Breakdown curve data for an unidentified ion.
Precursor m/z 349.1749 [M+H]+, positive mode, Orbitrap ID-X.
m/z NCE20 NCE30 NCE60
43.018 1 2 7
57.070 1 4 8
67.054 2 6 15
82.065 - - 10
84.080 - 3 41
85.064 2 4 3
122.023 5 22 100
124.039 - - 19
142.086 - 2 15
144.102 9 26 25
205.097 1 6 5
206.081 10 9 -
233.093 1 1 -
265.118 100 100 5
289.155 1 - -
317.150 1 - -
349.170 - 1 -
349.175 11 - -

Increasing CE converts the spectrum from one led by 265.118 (C13H17N2O4+) to one led by 122.023 (C6H4NO2+).
1. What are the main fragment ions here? 265.118 C13H17N2O4+; 206.081 C11H12NO3+; 144.102 C7H14NO2+; 142.086 C7H12NO2+; 124.039 C6H6NO2+; 122.023 C6H4NO2+; 84.080 C5H10N+; 82.065 C5H8N+
2. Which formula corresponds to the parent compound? C18H24N2O5
3. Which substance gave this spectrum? methyl 1-[6-(oxan-4-yloxy)pyridine-3-carbonyl]piperidine-2-carboxylate
4. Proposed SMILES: COC(=O)C1CCCCN1C(=O)c1ccc(OC2CCOCC2)nc1
